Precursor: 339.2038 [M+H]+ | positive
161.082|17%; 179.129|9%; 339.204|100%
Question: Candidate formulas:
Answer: C9H23F5N8 (-0.2 ppm), C17H22N8 (-0.6 ppm), C14H31FN4S2 (-2.6 ppm), C16H26N4O4 (+3.3 ppm), C14H23FN8O (-4.0 ppm); 13 CHNOPSFCl formulas within 5 ppm
Question: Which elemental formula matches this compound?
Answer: C17H22N8
Question: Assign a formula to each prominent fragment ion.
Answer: 179.129 C9H15N4+, 161.082 C8H9N4+
Question: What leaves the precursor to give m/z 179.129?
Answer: C8H8N4
Question: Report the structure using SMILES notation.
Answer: c1(N2CCN(c3ncnc4[nH]ccc34)CC2)nc(C)cc(NCC)n1
Question: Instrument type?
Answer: Orbitrap ID-X
Question: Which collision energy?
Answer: NCE 20%
